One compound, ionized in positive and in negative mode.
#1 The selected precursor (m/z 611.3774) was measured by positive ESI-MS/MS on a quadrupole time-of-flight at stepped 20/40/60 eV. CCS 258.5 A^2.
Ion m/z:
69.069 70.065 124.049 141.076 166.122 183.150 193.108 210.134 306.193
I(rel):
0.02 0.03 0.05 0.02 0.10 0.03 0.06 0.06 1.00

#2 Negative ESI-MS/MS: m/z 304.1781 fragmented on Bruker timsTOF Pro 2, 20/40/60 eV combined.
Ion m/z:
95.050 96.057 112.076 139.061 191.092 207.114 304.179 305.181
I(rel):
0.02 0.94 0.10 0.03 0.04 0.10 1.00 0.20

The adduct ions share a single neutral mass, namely 305.1851 from 611.3774 as [2M+H]+, 305.1854 from 304.1781 as [M-H]-.
Assigned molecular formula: C15H23N5O2
Q: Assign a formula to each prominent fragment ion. from the [M-H]- precursor, 207.114 C11H15N2O2-; 139.061 C5H7N4O-; 112.076 C6H10NO-; 96.057 C4H6N3-
Please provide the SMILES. c1(CC(=O)NC2CC(NC(=O)C3CCCC3)C2)nc(C)n[nH]1
Which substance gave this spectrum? N-[(1r,3r)-3-[2-(3-methyl-1H-1,2,4-triazol-5-yl)acetamido]cyclobutyl]cyclopentanecarboxamide
